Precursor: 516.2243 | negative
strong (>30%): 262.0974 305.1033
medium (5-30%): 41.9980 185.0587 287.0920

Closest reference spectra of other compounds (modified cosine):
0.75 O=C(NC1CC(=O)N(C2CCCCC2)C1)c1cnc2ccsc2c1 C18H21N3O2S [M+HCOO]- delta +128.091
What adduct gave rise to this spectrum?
[M+HCOO]-
Formula:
C27H29N5O3
What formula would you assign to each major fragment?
305.1033 C17H13N4O2-; 262.0974 C16H12N3O-; 185.0587 C10H7N3O-; 41.9980 CNO-
Compound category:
Benzenoids > Benzene and substituted derivatives > Diphenylethers
Propose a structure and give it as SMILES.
C=CC(=O)N1CCC(C2CCNc3c(C(N)=O)c(-c4ccc(Oc5ccccc5)cc4)nn32)CC1
Structure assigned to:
Zanubrutinib
Which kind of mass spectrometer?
Orbitrap ID-X
Which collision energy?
NCE 60
